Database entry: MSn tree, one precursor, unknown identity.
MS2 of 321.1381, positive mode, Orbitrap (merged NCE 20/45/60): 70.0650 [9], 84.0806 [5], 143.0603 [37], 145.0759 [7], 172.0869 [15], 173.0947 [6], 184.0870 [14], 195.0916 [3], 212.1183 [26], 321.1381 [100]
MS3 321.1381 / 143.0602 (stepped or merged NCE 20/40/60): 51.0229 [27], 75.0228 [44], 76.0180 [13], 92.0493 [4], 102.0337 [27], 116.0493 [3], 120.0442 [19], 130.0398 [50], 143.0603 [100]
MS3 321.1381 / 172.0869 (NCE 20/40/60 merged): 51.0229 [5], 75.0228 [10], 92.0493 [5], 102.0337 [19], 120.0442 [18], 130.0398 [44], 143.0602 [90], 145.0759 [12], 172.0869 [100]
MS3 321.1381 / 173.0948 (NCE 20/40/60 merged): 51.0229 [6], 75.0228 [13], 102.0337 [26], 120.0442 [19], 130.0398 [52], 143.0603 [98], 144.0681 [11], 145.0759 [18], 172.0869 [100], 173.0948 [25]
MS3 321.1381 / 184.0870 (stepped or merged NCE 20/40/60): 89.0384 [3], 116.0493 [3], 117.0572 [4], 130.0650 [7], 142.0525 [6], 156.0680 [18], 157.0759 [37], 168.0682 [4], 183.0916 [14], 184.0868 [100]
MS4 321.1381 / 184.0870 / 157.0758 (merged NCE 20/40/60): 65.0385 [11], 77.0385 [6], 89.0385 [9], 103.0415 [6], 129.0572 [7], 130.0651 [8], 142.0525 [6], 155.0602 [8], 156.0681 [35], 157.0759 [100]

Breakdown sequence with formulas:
C15H21N4O2S+, minus C6H14N2O2S gives C9H7N2+
C15H21N4O2S+, minus C5H11NO2S gives C10H10N3+
C15H21N4O2S+, minus C5H10NO2S gives C10H11N3+
C15H21N4O2S+, minus C4H11NO2S gives C11H10N3+, minus CHN gives C10H9N2+
By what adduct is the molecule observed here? [M+H]+. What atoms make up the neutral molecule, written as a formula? C15H20N4O2S. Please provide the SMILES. Cc1nc2ccccc2nc1N1CCC(N(C)S(C)(=O)=O)C1.
